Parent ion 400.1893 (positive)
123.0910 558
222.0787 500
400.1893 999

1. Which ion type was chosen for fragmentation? [M+H]+
2. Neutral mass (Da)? 399.1826
3. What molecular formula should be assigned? C21H26ClN5O
4. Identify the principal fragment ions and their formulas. 222.0787 C11H13ClN3+, 123.0910 C7H11N2+
5. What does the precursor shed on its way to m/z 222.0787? C10H14N2O
6. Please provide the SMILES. c1cc(Cl)ccc1-n1nc(C)c(C)c1NC(=O)C(C)Cc1c(C)nn(C)c1C
7. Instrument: Orbitrap ID-X
8. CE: NCE 20
